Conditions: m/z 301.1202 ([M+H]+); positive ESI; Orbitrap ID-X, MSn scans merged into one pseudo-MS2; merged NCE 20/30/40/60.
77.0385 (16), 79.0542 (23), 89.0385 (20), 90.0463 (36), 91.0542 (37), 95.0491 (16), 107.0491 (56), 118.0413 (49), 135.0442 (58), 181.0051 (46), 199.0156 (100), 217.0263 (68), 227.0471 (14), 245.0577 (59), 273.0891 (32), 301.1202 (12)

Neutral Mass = 300.1127
Candidate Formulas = C14H21FN2S2 (-0.3 ppm), C14H21O5P (+0.9 ppm), C11H22FO6P (-2.9 ppm); 23 CHNOPSFCl formulas within 5 ppm
Formula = C14H21O5P
Neutral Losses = C2H4 (ethylene) to 273.0891
Rdbe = 5
Smiles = CCOC(=O)c1ccc(CP(=O)(OCC)OCC)cc1
